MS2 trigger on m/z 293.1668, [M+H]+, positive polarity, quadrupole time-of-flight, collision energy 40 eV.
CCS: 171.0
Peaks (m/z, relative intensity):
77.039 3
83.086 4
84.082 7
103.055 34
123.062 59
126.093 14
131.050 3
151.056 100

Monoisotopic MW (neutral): 292.1587
PRECURSOR_FORMULA: C16H22FN2O2+
Major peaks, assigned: 151.056 C9H8FO+, 126.093 C7H12NO+, 123.062 C8H8F+, 84.082 C5H10N+, 83.086 C6H11+
m/z 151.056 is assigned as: C9H8FO+
Which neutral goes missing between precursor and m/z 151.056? C7H14N2O
Empirical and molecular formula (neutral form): C16H21FN2O2
Degree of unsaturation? 7
Groups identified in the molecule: amide, primary amine, benzene ring, aryl fluoride
Best-matching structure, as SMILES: NC1CCC(CC(=O)NC2CCOc3c(F)cccc32)C1
